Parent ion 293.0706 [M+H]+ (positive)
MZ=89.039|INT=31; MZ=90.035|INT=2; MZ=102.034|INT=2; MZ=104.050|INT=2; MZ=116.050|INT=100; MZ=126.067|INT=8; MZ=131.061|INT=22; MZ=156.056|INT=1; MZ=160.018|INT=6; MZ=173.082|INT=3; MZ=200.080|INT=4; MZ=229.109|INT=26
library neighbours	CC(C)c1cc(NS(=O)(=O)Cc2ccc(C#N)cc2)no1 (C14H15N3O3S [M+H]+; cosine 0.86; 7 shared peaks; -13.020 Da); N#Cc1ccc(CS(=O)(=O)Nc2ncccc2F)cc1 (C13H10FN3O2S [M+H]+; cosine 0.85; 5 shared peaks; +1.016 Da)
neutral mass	292.0630
candidate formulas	C12H12N4O3S (+1.1 ppm), C11H14ClF5O (-6.9 ppm), C7H18FN2O5PS (-8.5 ppm); 60 CHNOPSFCl formulas within 10 ppm
formula	C12H12N4O3S
fragments	116.050 C8H6N+, 89.039 C7H5+
groups	nitrile, sulfonamide, benzene ring
smiles	C(#N)c1ccc(CS(=O)(=O)Nc2noc(CC)n2)cc1
name	1-(4-cyanophenyl)-N-(5-ethyl-1,2,4-oxadiazol-3-yl)methanesulfonamide
instrument	Bruker timsTOF Pro 2
collision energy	stepped 20/40/60 eV
ccs	158.1
